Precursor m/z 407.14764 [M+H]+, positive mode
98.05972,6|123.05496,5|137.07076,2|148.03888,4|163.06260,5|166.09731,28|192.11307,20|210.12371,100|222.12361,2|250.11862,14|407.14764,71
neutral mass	406.1408
candidate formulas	C19H23ClN4O4 (-1.0 ppm), C18H15FN10O (-2.6 ppm), C12H20ClF5N8 (-3.9 ppm); 86 CHNOPSFCl formulas within 5 ppm
formula	C19H23ClN4O4
smiles	CCc1cc(=O)n(CC(=O)Nc2ccc(OC)c(Cl)c2)c(N2CCOCC2)n1
name	N-(3-CHLORO-4-METHOXYPHENYL)-2-[4-ETHYL-2-(MORPHOLIN-4-YL)-6-OXO-1,6-DIHYDROPYRIMIDIN-1-YL]ACETAMIDE
instrument	Orbitrap ID-X
collision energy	stepped or merged NCE 20/45/60
